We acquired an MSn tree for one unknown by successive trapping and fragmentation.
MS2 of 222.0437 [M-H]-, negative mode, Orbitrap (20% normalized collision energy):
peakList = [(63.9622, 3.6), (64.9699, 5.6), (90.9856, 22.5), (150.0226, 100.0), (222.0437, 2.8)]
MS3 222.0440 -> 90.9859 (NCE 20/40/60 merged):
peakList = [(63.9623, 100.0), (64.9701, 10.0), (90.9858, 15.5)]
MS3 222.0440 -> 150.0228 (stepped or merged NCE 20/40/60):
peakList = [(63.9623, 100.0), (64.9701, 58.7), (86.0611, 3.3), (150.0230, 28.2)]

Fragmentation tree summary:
C7H12NO5S- -(C5H9NO3)-> C2H3O2S-
C7H12NO5S- -(C3H4O2)-> C4H8NO3S-
{"formula": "C7H13NO5S", "smiles": "O=S(=O)(CCC(=O)O)N1CCOCC1"}
